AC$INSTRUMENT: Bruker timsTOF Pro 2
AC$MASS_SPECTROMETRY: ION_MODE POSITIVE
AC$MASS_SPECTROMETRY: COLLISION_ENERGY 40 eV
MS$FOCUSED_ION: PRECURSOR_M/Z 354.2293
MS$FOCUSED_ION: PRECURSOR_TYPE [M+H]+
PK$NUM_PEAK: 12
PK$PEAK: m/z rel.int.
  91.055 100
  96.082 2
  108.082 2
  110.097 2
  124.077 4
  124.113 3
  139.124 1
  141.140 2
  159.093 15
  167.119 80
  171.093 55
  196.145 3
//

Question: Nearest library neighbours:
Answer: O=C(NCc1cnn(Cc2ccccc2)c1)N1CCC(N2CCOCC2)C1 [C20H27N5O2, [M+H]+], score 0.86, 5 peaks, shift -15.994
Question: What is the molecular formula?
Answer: C20H27N5O
Question: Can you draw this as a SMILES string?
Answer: n1(Cc2ccccc2)cc(CNC(=O)N2CCC3(CCN(C)C3)C2)cn1
Question: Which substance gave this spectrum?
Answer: N-[(1-benzyl-1H-pyrazol-4-yl)methyl]-7-methyl-2,7-diazaspiro[4.4]nonane-2-carboxamide
